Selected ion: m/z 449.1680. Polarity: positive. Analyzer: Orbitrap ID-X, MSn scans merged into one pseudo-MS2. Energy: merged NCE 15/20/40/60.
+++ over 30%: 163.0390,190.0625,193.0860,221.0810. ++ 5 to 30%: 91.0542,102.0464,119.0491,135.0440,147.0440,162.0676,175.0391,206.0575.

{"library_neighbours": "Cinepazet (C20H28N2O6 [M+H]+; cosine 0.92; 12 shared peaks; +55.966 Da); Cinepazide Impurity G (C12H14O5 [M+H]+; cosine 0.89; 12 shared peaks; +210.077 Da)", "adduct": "[M+H]+", "formula": "C23H23F3N2O4", "smiles": "COc1cc(C=CC(=O)NCCn2c(C(F)(F)F)cc3ccccc32)cc(OC)c1OC", "name": "TG6-10-1"}
